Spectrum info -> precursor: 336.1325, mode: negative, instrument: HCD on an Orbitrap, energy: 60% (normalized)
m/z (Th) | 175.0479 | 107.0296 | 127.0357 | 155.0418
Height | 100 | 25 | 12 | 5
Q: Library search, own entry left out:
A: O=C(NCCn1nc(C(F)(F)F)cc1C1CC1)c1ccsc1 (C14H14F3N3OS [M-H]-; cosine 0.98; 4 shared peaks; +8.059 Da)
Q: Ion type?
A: [M-H]-
Q: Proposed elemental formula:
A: C17H18F3N3O
Q: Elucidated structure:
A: Cc1ccccc1C(=O)NCCn1nc(C(F)(F)F)cc1C1CC1
